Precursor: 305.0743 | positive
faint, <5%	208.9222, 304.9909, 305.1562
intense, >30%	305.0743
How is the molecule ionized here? [M+H]+
Formula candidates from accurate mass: C18H12N2OS (0.0 ppm), C12H17ClF4S (-1.8 ppm), C7H12ClF3N6O2 (+2.6 ppm), C13H7F3N6 (-4.6 ppm), C9H12N4O8 (+5.0 ppm); 31 CHNOPSFCl formulas within 5 ppm
Formula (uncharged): C18H12N2OS
What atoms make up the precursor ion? C18H13N2OS+
Instrument: Orbitrap ID-X
Which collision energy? 20% (normalized)
